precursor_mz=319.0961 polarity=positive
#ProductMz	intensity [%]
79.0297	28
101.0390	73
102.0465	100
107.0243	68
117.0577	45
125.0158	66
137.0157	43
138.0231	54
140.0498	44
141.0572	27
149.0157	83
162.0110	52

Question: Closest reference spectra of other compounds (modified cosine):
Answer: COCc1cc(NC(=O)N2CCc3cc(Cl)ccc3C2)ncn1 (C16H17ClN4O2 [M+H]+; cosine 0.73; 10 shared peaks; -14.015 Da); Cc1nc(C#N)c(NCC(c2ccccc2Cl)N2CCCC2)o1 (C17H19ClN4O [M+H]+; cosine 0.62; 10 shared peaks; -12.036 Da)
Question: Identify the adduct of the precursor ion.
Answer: [M+H]+
Question: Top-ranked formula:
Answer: C15H15ClN4O2
Question: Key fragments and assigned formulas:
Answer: 149.0157 C9H6Cl+, 138.0231 C8H7Cl+, 125.0158 C7H6Cl+, 102.0465 C8H6+, 101.0390 C8H5+
Question: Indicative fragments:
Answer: 125.0158 = chlorobenzyl
Question: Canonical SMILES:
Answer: COC(CNc1ncnc2onc(C)c12)c1ccc(Cl)cc1
Question: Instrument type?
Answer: Bruker timsTOF Pro 2
Question: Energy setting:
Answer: 60 eV
Question: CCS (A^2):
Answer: 173.3
